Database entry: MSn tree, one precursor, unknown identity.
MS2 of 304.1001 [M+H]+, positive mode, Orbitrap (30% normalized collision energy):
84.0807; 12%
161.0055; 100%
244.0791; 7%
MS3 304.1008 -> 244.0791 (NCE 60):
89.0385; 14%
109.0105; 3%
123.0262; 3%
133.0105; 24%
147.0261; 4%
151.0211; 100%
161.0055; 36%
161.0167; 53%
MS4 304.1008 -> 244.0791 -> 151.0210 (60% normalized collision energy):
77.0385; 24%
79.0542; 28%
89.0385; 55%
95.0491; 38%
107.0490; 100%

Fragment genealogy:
C16H18NO3S+ -(C2H4O2)-> C14H14NOS+
{"formula": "C16H17NO3S", "smiles": "c1ccc(C(=O)N2CCCCC2CC(=O)O)c2sccc12"}
